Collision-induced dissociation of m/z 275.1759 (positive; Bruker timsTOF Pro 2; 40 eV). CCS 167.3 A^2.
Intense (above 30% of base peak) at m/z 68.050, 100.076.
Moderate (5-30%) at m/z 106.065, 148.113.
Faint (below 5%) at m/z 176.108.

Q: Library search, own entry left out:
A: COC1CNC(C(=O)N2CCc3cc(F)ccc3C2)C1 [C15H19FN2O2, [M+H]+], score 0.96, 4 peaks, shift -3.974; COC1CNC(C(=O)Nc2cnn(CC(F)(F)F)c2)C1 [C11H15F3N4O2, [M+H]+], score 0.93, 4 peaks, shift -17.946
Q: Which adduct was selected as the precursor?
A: [M+H]+
Q: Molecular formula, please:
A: C16H22N2O2
Q: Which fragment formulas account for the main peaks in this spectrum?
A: 148.113 C10H14N+, 106.065 C7H8N+, 100.076 C5H10NO+, 68.050 C4H6N+
Q: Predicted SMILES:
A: COC1CNC(C(=O)N2CC(C)(C)c3ccccc32)C1
Q: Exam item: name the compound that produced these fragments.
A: 1-[(2R,4R)-4-methoxypyrrolidine-2-carbonyl]-3,3-dimethyl-2,3-dihydro-1H-indole
